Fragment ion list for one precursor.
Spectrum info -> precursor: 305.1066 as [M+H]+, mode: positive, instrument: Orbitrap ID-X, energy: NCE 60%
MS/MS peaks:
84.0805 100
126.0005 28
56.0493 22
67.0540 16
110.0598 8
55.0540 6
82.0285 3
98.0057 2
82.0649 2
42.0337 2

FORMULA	C14H16N4O2S
NAME	3-(pyridazin-3-yloxy)-N-(thiophen-2-yl)piperidine-1-carboxamide
SMILES	c1csc(NC(=O)N2CCCC(Oc3cccnn3)C2)c1
